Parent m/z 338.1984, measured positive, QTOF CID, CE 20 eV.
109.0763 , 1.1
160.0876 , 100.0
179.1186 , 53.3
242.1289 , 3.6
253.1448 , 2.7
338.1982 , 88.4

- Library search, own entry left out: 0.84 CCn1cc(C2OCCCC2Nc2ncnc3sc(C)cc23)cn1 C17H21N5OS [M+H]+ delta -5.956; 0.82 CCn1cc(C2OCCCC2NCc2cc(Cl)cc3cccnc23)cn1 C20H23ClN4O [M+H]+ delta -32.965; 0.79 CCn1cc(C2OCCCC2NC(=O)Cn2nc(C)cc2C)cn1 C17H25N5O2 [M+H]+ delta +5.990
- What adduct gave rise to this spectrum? [M+H]+
- Exact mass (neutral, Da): 337.1903
- Neutral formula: C19H23N5O
- Assign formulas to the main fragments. 242.1289 C14H16N3O+, 179.1186 C10H15N2O+, 160.0876 C9H10N3+
- Give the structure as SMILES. CCn1cc(C2OCCCC2Nc2ncnc3c(C)cccc23)cn1
